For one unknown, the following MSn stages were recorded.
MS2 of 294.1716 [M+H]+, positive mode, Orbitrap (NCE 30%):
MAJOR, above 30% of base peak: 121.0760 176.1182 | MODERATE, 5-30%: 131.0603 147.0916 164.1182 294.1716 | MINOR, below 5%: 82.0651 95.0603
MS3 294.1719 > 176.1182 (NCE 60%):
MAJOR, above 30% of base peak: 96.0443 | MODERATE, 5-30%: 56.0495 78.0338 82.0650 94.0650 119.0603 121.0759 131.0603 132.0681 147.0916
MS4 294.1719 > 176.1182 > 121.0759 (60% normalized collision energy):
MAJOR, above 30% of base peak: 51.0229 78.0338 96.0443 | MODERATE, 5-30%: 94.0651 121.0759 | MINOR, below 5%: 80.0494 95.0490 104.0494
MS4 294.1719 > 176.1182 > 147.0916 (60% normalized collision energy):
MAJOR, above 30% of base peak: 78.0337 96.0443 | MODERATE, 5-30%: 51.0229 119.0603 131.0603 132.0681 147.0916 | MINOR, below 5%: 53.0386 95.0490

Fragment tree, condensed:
C17H20N5+ -(C7H6N2)-> C10H14N3+ -(C3H5N)-> C7H9N2+
C17H20N5+ -(C7H6N2)-> C10H14N3+ -(CH3N)-> C9H11N2+
1. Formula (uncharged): C17H19N5
2. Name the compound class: Organoheterocyclic compounds > Diazinanes > Piperazines
3. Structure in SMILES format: c1ccc(N2CCN(Cc3nc4ccccc4[nH]3)CC2)nc1
